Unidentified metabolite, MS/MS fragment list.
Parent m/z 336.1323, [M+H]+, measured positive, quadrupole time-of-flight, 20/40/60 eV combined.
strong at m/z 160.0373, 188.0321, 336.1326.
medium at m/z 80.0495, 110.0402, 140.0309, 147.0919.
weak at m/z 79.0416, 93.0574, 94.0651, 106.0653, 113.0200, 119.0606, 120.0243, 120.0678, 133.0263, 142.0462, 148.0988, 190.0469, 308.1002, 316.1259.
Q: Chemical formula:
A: C17H16F3N3O
Q: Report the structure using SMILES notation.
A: Cc1nc(C(F)(F)F)ccc1C(=O)N1CCCC1c1ccncc1
